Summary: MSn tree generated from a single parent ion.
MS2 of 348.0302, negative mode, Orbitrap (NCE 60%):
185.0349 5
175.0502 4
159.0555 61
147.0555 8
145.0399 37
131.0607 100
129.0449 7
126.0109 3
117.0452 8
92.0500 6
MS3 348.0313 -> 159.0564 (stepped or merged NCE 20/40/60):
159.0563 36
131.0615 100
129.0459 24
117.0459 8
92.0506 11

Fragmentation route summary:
C16H12Cl2N3O2- -(C7H5Cl2NO)-> C9H7N2O-
1. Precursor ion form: [M+Cl]-
2. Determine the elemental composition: C16H12ClN3O2
3. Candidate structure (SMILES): O=C(Cn1c(=O)cnc2ccccc21)Nc1ccc(Cl)cc1
